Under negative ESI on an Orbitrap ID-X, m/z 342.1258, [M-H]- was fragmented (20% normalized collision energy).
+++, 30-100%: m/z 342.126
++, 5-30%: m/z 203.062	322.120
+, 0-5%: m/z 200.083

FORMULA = C18H18FN3O3
PRECURSOR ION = C18H17FN3O3-
FRAGMENTS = 322.120 C18H16N3O3-, 203.062 C11H8FN2O-, 200.083 C11H10N3O-
GROUPS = amide; lactam; benzene ring; pyridine; aryl fluoride
SMILES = O=C(CC1CCCC(=O)N1)Nc1ccc(Oc2ccccc2F)nc1
